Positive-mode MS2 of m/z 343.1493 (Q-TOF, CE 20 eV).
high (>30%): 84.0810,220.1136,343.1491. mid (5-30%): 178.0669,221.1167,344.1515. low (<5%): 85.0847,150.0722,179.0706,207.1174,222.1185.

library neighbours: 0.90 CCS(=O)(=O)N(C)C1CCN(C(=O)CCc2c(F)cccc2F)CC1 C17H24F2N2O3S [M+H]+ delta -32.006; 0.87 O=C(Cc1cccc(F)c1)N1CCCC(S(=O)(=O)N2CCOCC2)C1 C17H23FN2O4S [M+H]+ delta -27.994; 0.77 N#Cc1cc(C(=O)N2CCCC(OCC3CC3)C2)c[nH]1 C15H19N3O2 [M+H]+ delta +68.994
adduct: [M+H]+
candidate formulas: C16H21ClF2N4 (-0.8 ppm), C16H23FN2O3S (+2.0 ppm), C13H28Cl2N4S (+2.5 ppm), C13H27FN2O3S2 (-7.9 ppm), C9H24ClN8O2P (-8.2 ppm); 66 CHNOPSFCl formulas within 10 ppm
formula: C16H23FN2O3S
diagnostic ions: 84.0810 = tetrahydropyridinium (piperidine type)
smiles: C1CC(N(C)S(=O)(=O)CC)CCN1C(=O)Cc1cccc(F)c1
